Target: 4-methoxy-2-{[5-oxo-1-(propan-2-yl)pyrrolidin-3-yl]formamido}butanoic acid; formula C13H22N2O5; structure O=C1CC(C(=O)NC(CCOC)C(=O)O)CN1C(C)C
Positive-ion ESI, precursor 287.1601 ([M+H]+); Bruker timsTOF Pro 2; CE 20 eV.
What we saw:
72.082: 16 C4H10N+
84.045: 10 C4H6NO+
88.077: 17 C4H10NO+
126.092: 5 C7H12NO+
134.082: 15 C5H12NO3+
138.056: 4 C7H8NO2+
140.071: 4 C7H10NO2+
154.087: 3 C8H12NO2+
167.083: 12 C8H11N2O2+
172.098: 14 C8H14NO3+
184.061: 100 C8H10NO4+
199.109: 15 C9H15N2O3+
209.129: 15 C11H17N2O2+
211.145: 6 C11H19N2O2+
213.088: 33 C9H13N2O4+
216.088: 28 C9H14NO5+
241.156: 57 C12H21N2O3+
245.114: 13 C10H17N2O5+
255.135: 6 C12H19N2O4+
287.161: 99 C13H23N2O5+
CCS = 165.8
